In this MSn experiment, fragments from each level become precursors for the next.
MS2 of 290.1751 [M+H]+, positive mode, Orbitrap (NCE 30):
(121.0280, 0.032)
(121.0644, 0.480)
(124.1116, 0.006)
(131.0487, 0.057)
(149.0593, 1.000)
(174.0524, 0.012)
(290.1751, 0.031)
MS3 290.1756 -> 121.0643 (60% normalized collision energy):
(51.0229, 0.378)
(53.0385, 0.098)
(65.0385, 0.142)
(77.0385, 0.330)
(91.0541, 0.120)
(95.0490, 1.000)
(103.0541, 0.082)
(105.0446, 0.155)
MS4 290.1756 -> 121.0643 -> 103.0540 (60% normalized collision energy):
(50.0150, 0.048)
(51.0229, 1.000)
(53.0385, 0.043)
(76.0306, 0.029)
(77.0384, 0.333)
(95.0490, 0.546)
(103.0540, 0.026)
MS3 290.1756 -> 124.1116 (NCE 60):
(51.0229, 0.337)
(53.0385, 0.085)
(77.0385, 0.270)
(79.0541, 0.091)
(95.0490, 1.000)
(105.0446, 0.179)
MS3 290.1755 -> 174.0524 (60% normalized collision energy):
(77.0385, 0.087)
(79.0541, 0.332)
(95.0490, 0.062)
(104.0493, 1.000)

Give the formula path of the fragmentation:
C17H24NO3+ -(C9H15NO2)-> C8H9O+ -(H2O)-> C8H7+
C17H24NO3+ -(C9H10O3)-> C8H14N+
1. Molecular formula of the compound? C17H23NO3
2. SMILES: C1CN(C(=O)c2ccccc2OCC)C2CCCCC2O1
